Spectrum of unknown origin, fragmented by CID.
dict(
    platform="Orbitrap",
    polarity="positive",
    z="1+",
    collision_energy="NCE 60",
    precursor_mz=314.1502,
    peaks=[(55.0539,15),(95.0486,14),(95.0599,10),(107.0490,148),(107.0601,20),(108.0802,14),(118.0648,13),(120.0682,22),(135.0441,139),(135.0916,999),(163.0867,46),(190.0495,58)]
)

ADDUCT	[M+H]+
FORMULA	C17H19N3O3
SMILES	O=C(Cc1cn2c(n1)CCCC2)NCc1ccc(C(=O)O)cc1
